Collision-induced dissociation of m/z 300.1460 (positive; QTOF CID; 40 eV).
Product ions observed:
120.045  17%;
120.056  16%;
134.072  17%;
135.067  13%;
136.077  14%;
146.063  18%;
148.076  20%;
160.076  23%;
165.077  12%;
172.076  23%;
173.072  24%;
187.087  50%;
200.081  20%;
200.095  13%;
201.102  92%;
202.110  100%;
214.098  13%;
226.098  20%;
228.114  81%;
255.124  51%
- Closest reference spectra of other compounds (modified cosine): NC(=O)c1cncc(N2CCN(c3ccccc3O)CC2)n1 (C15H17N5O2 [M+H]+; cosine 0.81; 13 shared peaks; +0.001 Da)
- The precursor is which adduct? [M+H]+
- What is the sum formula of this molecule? C15H17N5O2
- Losses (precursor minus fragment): CH3NO (formamide (or NH3 + CO)) to 255.124
- Which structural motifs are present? amide, phenol, aniline nitrogen, benzene ring, piperazine
- What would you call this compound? 6-[4-(3-hydroxyphenyl)piperazin-1-yl]pyrazine-2-carboxamide
- Suggested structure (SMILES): NC(=O)c1cncc(N2CCN(c3cccc(O)c3)CC2)n1
